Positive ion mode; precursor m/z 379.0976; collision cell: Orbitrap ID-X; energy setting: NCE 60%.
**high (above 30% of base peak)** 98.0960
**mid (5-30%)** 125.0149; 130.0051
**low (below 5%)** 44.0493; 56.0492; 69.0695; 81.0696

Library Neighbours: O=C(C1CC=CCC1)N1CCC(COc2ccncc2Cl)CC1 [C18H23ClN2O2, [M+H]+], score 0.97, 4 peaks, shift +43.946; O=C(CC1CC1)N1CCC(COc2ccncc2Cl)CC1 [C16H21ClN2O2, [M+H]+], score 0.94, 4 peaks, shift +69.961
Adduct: [M+H]+
Formula: C19H20Cl2N2O2
Precursor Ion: C19H21Cl2N2O2+
Fragments: 130.0051 C5H5ClNO+; 125.0149 C7H6Cl+; 98.0960 C6H12N+
Smiles: O=C(Cc1ccccc1Cl)N1CCC(COc2ccncc2Cl)CC1
